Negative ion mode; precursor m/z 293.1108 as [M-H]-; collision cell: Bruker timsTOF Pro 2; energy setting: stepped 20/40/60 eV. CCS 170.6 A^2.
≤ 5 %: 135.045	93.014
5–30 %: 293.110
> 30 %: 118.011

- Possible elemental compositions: C15H16F2N2O2 (+0.3 ppm), C18H18N2S (-3.4 ppm), C11H23N2O3PS (+4.7 ppm); 33 CHNOPSFCl formulas within 10 ppm
- Chemical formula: C15H16F2N2O2
- MS2 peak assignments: 118.011 C4H2F2NO-
- Notes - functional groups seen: amide, benzene ring
- Any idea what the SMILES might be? Cc1ccc(C(=O)NC(C)(C)c2cc(C(F)F)on2)cc1
